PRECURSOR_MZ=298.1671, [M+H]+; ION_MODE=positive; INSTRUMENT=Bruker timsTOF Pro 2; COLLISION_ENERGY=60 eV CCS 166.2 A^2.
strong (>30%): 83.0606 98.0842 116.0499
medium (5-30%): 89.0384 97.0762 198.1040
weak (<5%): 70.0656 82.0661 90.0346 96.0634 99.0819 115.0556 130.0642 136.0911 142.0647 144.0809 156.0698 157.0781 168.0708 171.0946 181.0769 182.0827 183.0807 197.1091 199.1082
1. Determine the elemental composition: C16H19N5O
2. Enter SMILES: Cc1noc(C2CN(Cc3ccccc3C#N)CCN2C)n1
